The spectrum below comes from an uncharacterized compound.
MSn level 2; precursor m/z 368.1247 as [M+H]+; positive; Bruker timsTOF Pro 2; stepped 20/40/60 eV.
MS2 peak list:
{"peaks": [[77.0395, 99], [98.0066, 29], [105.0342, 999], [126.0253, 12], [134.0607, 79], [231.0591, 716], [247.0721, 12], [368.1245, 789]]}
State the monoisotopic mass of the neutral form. 367.1166
Precursor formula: C17H20F2N3O2S+
Can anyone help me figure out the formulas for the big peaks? 231.0591 C12H11N2OS+; 77.0395 C3H6FO+
Note: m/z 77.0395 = C3H6FO+
m/z 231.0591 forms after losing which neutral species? C5H9F2NO
MolecularFormula: C17H19F2N3O2S
Anyone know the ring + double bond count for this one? 9
Which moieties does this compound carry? amide, tertiary amine, benzene ring, morpholine, thiazole
Structural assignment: C1C(C(F)F)OCCN1Cc1csc(CNC(=O)c2ccccc2)n1
Proposed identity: N-[(4-{[2-(difluoromethyl)morpholin-4-yl]methyl}-1,3-thiazol-2-yl)methyl]benzamide
